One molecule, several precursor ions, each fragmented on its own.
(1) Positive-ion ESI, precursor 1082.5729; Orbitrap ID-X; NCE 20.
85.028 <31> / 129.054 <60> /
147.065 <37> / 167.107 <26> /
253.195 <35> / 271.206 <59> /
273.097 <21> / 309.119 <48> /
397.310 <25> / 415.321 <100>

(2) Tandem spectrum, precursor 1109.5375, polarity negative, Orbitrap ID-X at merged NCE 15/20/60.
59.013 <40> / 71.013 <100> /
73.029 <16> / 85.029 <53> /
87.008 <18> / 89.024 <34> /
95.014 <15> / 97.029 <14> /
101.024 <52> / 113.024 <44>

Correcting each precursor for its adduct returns 1064.5391 from 1082.5729 as [M+NH4]+, 1064.5393 from 1109.5375 as [M+HCOO]-.
{"formula": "C51H84O23", "fragments": "from the [M+NH4]+ precursor, 273.097 C12H17O7+; 147.065 C6H11O4+; 129.054 C6H9O3+; 85.028 C4H5O2+", "class": "Steroids and steroid derivatives / Steroidal glycosides", "smiles": "CC(CCC1(O)OC2CC3C4CC=C5CC(OC6OC(CO)C(OC7OC(CO)C(O)C(O)C7O)C(O)C6OC6OC(C)C(O)C(O)C6O)CCC5(C)C4CCC3(C)C2C1C)COC1OC(CO)C(O)C(O)C1O", "name": "Protodeltonin"}
